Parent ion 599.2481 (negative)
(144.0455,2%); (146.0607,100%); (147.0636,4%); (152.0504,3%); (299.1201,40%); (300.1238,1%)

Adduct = [2M-H]-
Formula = C17H17FN2O2
Precursor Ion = C34H33F2N4O4-
Groups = amide, benzene ring, pyridine, aryl fluoride
Smiles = [nH]1c2c(ccc1=O)C(NC(=O)Cc1cccc(F)c1)CCC2
Instrument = Bruker timsTOF Pro 2
Collision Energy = 20/40/60 eV combined
Ccs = 244.8
